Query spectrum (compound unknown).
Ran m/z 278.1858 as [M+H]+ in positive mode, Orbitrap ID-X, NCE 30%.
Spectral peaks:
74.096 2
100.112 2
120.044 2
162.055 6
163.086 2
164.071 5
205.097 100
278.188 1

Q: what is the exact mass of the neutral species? 277.1790. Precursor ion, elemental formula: C15H24N3O2+. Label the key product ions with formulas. 205.097 C11H13N2O2+; 164.071 C9H10NO2+; 162.055 C9H8NO2+. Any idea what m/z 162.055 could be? C9H8NO2+. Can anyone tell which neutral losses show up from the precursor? C4H11N (diethylamine) to 205.097. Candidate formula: C15H23N3O2. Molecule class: Benzene and substituted derivatives / Benzoic acids and derivatives. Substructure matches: amide; tertiary amine; benzene ring. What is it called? N-Acetylprocainamide. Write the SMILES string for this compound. O=C(NCCN(CC)CC)c1ccc(NC(C)=O)cc1.
